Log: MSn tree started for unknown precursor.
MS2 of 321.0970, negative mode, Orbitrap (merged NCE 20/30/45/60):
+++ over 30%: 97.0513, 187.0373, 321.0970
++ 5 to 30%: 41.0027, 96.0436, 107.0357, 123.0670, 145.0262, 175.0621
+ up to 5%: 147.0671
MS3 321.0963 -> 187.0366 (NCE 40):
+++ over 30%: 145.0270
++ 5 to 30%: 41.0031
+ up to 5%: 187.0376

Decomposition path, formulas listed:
C15H12F3N4O- -(C3H7FN4O)-> C12H5F2-
Determine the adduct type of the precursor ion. [M-H]-
Based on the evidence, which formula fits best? C15H13F3N4O
Inferred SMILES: c1cc(CNc2n[nH]c(C)n2)oc1-c1cccc(C(F)(F)F)c1
